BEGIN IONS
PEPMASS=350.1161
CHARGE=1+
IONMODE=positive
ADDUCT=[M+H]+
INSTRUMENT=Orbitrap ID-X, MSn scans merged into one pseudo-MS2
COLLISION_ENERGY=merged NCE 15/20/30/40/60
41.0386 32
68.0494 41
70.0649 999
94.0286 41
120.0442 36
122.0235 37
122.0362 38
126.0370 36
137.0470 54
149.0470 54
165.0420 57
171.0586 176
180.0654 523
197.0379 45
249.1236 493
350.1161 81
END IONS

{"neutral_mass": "349.1096", "precursor_ion": "C16H20N3O4S+", "fragments": "249.1236 C13H17N2O3+; 180.0654 C9H10NO3+; 171.0586 C7H11N2OS+; 165.0420 C8H7NO3+; 70.0649 C4H8N+", "diagnostic_ions": "70.0649 = pyrrolinium (proline/pyrrolidine immonium)", "formula": "C16H19N3O4S", "rdbe": "9", "groups": "methoxy, urea, benzene ring, pyrrolidine, thiazole", "smiles": "COc1cc(NC(=O)N2CCC(Oc3nccs3)C2)cc(OC)c1", "name": "N-(3,5-dimethoxyphenyl)-3-(1,3-thiazol-2-yloxy)pyrrolidine-1-carboxamide"}
